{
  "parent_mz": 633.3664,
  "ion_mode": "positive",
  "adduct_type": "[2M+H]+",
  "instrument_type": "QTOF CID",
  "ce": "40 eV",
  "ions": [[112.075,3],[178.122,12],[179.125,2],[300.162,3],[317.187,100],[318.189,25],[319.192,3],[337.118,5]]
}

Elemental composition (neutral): C18H24N2O3
SMILES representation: c1cc(OC)cc2c1N(C(=O)C1CCCCC(=O)N1)CCCC2
